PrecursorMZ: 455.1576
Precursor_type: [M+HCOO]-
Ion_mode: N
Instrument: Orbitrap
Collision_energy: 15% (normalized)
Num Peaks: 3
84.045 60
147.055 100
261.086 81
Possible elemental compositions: C21H22N4O5 (+0.9 ppm), C22H23FN4OS (+4.2 ppm), C14H19FN10O4 (+4.7 ppm); 78 CHNOPSFCl formulas within 5 ppm
What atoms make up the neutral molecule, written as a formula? C21H22N4O5
Please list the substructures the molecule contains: amide, lactam, urea, benzene ring
Known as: N-{4-[(1,3-benzodioxol-5-ylmethyl)amino]-4-oxobutyl}-3-hydroxyquinoxaline-1(2H)-carboxamide
Write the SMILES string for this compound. O=C(CCCNC(=O)N1CC(=O)Nc2ccccc21)NCc1ccc2c(c1)OCO2
